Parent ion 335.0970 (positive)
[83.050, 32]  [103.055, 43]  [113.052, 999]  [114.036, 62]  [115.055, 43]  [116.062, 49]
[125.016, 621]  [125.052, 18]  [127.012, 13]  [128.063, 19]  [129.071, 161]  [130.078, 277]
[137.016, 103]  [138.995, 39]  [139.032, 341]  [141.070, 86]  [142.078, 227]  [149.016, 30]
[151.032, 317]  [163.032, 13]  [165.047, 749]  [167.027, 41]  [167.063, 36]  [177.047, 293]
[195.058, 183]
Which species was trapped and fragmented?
[M+H]+
So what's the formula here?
C17H16ClFN2O2
Which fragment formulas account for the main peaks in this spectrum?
165.047 C10H10Cl+, 142.078 C11H10+, 141.070 C11H9+, 130.078 C10H10+, 113.052 C5H6FN2+
List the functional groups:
amide; benzene ring; pyridine; aryl fluoride; aryl chloride
Structure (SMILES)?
c1ccc(C2(C(=O)Nc3ccncc3F)CCOCC2)cc1Cl
MS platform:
Bruker timsTOF Pro 2
Energy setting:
40 eV
